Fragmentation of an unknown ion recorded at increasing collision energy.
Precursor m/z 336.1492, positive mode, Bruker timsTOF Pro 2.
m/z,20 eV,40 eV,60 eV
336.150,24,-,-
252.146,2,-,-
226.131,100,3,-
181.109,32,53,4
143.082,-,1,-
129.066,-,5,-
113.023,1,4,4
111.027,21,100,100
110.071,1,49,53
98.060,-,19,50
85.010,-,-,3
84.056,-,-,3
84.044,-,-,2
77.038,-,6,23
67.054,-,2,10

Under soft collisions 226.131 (C9H16N5O2+) leads; under hard collisions 111.027 (C6H7S+) leads.
Ionization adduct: [M+H]+
Which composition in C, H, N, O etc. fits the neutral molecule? C15H21N5O2S
Any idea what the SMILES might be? CC(NC(=O)CN1CCOC(c2nncn2C)C1)c1cccs1
Annotated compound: 2-[2-(4-methyl-4H-1,2,4-triazol-3-yl)morpholin-4-yl]-N-[1-(thiophen-2-yl)ethyl]acetamide
